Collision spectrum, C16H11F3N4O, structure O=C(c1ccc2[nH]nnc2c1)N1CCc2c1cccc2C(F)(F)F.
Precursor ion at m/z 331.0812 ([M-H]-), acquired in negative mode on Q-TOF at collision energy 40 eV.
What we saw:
mz | Relative [%]
--- | ---
88.0192 | 2.8
89.0268 | 4.5
117.0333 | 57.5
118.0296 | 6.5
126.0350 | 9.1
145.0282 | 4.1
146.0401 | 7.1
184.0380 | 64.3
186.0537 | 100.0
303.0754 | 2.1
331.0814 | 63.4
Collision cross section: 174.7
